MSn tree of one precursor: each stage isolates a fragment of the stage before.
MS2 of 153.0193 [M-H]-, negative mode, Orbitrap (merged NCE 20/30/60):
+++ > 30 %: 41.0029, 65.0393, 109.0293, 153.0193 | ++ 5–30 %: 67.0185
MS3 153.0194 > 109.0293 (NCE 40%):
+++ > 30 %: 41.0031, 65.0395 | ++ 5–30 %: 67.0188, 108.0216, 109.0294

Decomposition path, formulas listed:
C7H5O4- -(CO2)-> C6H5O2-
Q: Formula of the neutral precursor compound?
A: C7H6O4
Q: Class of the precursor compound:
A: Benzenoids > Benzene and substituted derivatives > Benzoic acids and derivatives
Q: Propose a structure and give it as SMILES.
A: Oc1ccc(C(=O)O)c(O)c1
Q: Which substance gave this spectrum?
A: 2,4-dihydroxybenzoic acid
Q: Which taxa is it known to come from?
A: Olea europaea
